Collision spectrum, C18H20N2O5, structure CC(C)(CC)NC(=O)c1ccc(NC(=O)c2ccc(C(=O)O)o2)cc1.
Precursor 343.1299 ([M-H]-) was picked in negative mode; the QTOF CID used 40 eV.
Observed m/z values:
92.051 8 / 92.998 3 / 93.034 6 / 116.051 2 / 118.028 4 / 136.039 4 / 186.057 100 / 205.135 39 / 206.118 25 / 229.064 3 / 229.135 25 / 231.115 5 / 299.140 21
CCS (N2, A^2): 189.8
